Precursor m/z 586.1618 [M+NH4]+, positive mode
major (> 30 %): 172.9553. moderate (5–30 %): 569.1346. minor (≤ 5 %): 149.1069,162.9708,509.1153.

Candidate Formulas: C28H26Cl2N4O5 (-0.1 ppm), C33H29O3PS2 (-2.8 ppm), C34H20F4O4 (-3.2 ppm); 415 CHNOPSFCl formulas within 5 ppm
Formula: C28H26Cl2N4O5
Name: Carotegrast methyl
Smiles: COC(=O)C(Cc1ccc(-n2c(=O)c3cc(N(C)C)ccc3n(C)c2=O)cc1)NC(=O)c1c(Cl)cccc1Cl
Instrument: Orbitrap ID-X
Collision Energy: NCE 15/20/60 merged
